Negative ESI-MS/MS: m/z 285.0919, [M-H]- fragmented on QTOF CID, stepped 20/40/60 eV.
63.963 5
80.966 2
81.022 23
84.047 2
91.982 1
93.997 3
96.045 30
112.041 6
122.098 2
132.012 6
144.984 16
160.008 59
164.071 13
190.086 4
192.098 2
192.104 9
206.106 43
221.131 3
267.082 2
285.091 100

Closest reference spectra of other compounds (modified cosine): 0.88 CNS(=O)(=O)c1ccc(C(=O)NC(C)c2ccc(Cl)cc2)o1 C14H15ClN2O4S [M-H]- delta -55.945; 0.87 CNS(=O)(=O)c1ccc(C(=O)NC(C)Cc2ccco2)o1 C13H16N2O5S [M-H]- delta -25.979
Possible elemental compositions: C12H18N2O4S (+1.6 ppm), C14H20Cl2N2 (-4.1 ppm), C11H21Cl2FN2O (-8.1 ppm), C12H15FN2O5 (+9.4 ppm); 42 CHNOPSFCl formulas within 10 ppm
Molecular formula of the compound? C12H18N2O4S
Which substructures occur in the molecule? amide; sulfonamide; furan
SMILES: CNS(=O)(=O)c1ccc(C(=O)NCC2(C)CCC2)o1
Which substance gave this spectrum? N-[(1-methylcyclobutyl)methyl]-5-(methylsulfamoyl)furan-2-carboxamide
